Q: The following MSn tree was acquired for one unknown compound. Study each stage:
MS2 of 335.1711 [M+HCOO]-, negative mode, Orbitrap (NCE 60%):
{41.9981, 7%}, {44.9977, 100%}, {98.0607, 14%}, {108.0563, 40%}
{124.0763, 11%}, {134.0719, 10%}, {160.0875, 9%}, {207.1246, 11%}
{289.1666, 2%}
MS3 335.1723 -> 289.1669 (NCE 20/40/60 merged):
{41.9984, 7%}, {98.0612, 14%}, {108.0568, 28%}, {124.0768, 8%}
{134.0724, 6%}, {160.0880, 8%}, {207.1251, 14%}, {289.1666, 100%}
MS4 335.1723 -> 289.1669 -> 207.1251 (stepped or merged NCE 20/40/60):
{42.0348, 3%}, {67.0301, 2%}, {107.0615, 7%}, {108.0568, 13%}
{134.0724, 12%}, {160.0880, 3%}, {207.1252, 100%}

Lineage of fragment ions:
C16H23N4O4- -(CH2O2)-> C15H21N4O2- -(C5H6O)-> C10H15N4O-
1. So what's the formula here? C15H22N4O2
2. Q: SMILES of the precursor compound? Cc1nccc(NC2COCCC2NC(=O)C2CC2C)n1
